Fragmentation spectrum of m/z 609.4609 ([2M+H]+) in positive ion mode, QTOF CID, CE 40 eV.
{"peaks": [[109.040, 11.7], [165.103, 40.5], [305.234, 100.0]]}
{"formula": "C17H28N4O", "fragments": "305.234 C17H29N4O+; 165.103 C9H13N2O+; 109.040 C5H5N2O+", "smiles": "Cc1c(C(=O)N2CCN3CCCCC3C2)cnn1C(C)(C)C", "name": "1-tert-butyl-5-methyl-4-{octahydro-1H-pyrido[1,2-a]pyrazine-2-carbonyl}-1H-pyrazole"}
